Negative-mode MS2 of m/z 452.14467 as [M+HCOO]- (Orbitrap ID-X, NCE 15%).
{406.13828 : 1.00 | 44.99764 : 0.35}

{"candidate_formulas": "C20H20F3N3O3 (+1.9 ppm), C18H25F3NO4P (-2.1 ppm), C20H23F2N3O2S (-3.5 ppm); 75 CHNOPSFCl formulas within 5 ppm", "formula": "C20H20F3N3O3", "fragments": "406.13828 C20H19F3N3O3-", "smiles": "COc1ccc(CCC(=O)N2CCN(c3ccnc(C(F)(F)F)c3)C(=O)C2)cc1"}
